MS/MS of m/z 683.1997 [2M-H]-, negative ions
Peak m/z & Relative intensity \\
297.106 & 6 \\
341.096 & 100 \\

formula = C18H18N2O3S
precursor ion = C36H35N4O6S2-
fragments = 341.096 C18H17N2O3S-
instrument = Bruker timsTOF Pro 2
collision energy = 20 eV
ccs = 245.6
